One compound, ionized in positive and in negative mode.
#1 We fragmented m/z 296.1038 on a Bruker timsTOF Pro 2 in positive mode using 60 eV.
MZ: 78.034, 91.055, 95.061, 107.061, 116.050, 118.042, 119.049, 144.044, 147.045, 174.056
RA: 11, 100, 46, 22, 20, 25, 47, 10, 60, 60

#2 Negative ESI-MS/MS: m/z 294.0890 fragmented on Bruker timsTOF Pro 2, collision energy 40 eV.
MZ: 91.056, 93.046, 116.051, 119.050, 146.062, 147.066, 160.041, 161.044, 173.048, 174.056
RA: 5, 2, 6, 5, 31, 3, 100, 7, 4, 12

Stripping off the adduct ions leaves 295.0965 from 296.1038 as [M+H]+, 295.0963 from 294.0890 as [M-H]-.
Formula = C16H13N3O3
Fragments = from the [M-H]- precursor, 174.056 C10H8NO2-, 160.041 C9H6NO2-, 146.062 C9H8NO-, 119.050 C8H7O-, 116.051 C8H6N-
Smiles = c12cc(C)ccc1C(=O)N(CC(=O)Nc1cccnc1)C2=O
